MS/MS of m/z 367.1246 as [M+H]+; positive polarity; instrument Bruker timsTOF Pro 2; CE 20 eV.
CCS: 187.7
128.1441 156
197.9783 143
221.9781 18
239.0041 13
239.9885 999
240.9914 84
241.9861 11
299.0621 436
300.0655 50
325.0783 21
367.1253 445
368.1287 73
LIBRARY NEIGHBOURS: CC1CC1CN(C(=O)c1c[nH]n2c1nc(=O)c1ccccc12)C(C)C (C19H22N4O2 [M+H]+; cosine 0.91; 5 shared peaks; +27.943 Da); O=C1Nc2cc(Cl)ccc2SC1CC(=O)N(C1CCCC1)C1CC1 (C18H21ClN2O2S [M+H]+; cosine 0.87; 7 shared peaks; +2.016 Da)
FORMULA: C18H23ClN2O2S
SMILES: CC1CC1CN(C(=O)CC1Sc2ccc(Cl)cc2NC1=O)C(C)C
